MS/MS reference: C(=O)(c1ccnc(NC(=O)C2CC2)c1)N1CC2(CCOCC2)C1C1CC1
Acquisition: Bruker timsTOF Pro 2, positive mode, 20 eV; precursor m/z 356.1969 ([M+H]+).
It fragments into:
high [> 30 %]: m/z 218.093; 356.197
mid [5–30 %]: m/z 189.067; 206.093
low [≤ 5 %]: m/z 133.102; 151.112; 288.171; 326.186; 338.187
CCS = 195.4
